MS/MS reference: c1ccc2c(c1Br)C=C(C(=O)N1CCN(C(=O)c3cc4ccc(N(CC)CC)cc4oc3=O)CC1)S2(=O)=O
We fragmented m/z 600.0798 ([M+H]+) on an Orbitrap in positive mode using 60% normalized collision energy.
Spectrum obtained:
160.112=36 | 173.083=20 | 188.107=32 | 244.097=100 | 262.108=53
